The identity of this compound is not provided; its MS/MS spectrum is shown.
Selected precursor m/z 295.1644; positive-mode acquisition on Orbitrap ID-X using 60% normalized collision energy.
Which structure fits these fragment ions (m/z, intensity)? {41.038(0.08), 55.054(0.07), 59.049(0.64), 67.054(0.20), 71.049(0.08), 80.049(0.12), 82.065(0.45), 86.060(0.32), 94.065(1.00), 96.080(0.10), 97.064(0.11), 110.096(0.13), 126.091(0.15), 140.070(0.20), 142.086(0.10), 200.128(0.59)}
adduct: [M+H]+
formula: C15H22N2O4
groups: amide; methoxy; pyridine; pyrrolidine
smiles: CCOCC(=O)N1CC(OC)CC1COc1cccnc1
